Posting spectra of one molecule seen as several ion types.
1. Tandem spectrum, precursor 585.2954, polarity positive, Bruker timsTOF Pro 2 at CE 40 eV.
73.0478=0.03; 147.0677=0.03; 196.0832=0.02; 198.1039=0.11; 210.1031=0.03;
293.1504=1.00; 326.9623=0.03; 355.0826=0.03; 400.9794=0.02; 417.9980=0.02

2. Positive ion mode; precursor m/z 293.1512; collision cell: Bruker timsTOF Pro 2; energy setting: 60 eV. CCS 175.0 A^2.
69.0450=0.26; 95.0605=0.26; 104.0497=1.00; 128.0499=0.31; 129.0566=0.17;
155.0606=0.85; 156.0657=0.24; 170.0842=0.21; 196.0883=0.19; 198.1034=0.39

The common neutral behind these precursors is 292.1441 from 585.2954 as [2M+H]+, 292.1439 from 293.1512 as [M+H]+.
What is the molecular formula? C16H16N6
Major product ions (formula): from the [M+H]+ precursor, 198.1034 C12H12N3+, 196.0883 C12H10N3+, 155.0606 C10H7N2+, 95.0605 C5H7N2+
Structure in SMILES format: N1(c2ccnc(-c3ccccc3)n2)CCn2c(C)nnc2C1
